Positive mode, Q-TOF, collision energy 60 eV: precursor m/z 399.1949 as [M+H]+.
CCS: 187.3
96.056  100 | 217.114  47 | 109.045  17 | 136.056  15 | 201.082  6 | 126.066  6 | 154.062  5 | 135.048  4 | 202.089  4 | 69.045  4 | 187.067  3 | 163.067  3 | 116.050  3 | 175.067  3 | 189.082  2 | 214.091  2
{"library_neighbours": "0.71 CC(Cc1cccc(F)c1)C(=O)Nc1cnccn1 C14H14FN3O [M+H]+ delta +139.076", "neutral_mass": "398.1867", "candidate_formulas": "C14H28ClF5N4O (+1.1 ppm), C20H23FN6O2 (+2.4 ppm), C12H27FN8O4S (+4.1 ppm), C15H23F5N6O (+5.7 ppm); 91 CHNOPSFCl formulas within 10 ppm", "formula": "C20H23FN6O2", "precursor_ion": "C20H24FN6O2+", "diagnostic_ions": "109.045 = fluorobenzyl", "smiles": "Cn1cnnc1COCC(=O)N1CC(C)(C)C1c1nccn1-c1cccc(F)c1"}
